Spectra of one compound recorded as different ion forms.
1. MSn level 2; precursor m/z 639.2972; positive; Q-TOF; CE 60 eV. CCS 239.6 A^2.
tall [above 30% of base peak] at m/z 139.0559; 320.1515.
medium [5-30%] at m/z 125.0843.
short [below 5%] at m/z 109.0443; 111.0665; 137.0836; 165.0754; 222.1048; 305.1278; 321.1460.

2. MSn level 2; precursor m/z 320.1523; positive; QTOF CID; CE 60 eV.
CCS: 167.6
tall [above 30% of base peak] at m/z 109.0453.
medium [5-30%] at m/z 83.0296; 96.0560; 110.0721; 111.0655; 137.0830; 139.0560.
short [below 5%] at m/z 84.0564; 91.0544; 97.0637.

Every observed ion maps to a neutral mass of 319.1450 from 639.2972 as [2M+H]+, 319.1450 from 320.1523 as [M+H]+.
{"formula": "C15H18FN5O2", "fragments": "from the [M+H]+ precursor, 139.0560 C8H8FO+; 111.0655 C4H7N4+; 109.0453 C7H6F+; 96.0560 C4H6N3+; 83.0296 C5H4F+", "smiles": "COc1ccc(F)cc1CNC(=O)C1Cn2c(C)nnc2CN1"}
